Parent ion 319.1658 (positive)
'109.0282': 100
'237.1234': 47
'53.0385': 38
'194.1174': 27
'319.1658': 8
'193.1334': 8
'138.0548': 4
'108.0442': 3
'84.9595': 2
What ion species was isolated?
[M+H]+
Formula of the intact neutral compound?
C17H22N2O4
SMILES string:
Cc1ccc(C(=O)NCC(C)(C)CNC(=O)c2ccc(C)o2)o1
MS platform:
Orbitrap ID-X, MSn scans merged into one pseudo-MS2
Collision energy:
merged NCE 20/30/40/60
